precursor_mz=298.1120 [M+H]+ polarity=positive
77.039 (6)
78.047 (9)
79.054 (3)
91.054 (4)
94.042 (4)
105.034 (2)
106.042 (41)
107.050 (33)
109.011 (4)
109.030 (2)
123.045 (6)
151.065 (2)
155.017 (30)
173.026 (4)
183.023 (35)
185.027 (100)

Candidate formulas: C10H18F2N3O3P (-2.2 ppm), C14H19NO4S (+4.2 ppm), C12H21F2NOS2 (+4.9 ppm), C7H14ClF2N9 (+6.2 ppm); 31 CHNOPSFCl formulas within 10 ppm. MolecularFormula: C14H19NO4S. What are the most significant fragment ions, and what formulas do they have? 185.027 C8H9O3S+; 173.026 C7H9O3S+; 155.017 C7H7O2S+; 123.045 C7H7O2+; 107.050 C7H7O+; 106.042 C7H6O+; 78.047 C6H6+; 77.039 C6H5+. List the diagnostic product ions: 77.039 = phenyl. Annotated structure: CS(=O)(=O)c1ccc(OCC(=O)NC2CCCC2)cc1. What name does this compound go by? N-cyclopentyl-2-(4-methanesulfonylphenoxy)acetamide. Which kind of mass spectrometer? Bruker timsTOF Pro 2. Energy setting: 40 eV. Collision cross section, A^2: 180.6.
